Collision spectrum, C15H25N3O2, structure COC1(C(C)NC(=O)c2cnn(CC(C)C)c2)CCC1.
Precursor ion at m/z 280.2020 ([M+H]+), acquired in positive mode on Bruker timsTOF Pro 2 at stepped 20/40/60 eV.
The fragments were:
280.202; 4 C15H26N3O2+,
248.176; 46 C14H22N3O+,
168.114; 3 C8H14N3O+,
151.088; 100 C8H11N2O+,
95.025; 75 C4H3N2O+
CCS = 170.9
